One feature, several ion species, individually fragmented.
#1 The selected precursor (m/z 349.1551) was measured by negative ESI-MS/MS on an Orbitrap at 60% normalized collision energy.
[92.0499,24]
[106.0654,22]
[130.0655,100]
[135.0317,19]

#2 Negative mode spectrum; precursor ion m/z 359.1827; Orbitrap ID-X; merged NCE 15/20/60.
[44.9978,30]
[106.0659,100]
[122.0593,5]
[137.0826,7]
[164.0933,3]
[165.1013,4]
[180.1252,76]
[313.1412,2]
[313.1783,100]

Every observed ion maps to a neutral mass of 314.1857 from 349.1551 as [M+Cl]-, 314.1845 from 359.1827 as [M+HCOO]-.
{"formula": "C16H22N6O", "fragments": "from the [M+Cl]- precursor, 92.0499 C6H6N-", "smiles": "n1cc(NC(=O)Nc2ccccc2C)c(N(C)C)nc1N(C)C"}
